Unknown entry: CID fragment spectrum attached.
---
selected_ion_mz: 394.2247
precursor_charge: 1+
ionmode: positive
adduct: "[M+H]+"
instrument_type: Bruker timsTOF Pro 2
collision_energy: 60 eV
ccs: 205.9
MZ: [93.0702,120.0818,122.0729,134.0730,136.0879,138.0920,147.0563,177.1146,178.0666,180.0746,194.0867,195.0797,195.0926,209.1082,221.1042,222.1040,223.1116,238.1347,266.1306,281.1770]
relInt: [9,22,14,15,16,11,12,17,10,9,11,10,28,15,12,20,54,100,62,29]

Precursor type [M+H]+; M(neutral) = 394.2247 - 1.0073 = 393.2174 Da.
There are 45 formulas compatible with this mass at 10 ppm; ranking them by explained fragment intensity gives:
C22H27N5O2 +2.4 ppm, 96%
C17H25F2N9 -6.8 ppm, 87%
C20H26F3N5 +8.6 ppm, 87%
C13H29FN9O2P +2.1 ppm, 77%
The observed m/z 147.0563 matches C8H7N2O+, which is contained in C22H27N5O2 and absent from C17H25F2N9.
Since C22H27N5O2 explains more fragment intensity than any rival, it was chosen (+2.4 ppm, RDBE 12).
Explained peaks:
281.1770 C17H21N4+, loss of C5H7NO2
266.1306 C16H16N3O+, loss of C6H12N2O
238.1347 C15H16N3+, loss of C7H12N2O2
195.0926 C13H11N2+, loss of C9H17N3O2
120.0818 C8H10N+, loss of C14H18N4O2
Structural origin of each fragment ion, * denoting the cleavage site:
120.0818 *C(N)c1ccccc1C
Verdict: Cc1ccccc1C(N)C(=O)Nc1ccc(N2CCN(C(=O)C3CC3)CC2)nc1 (formula C22H27N5O2).
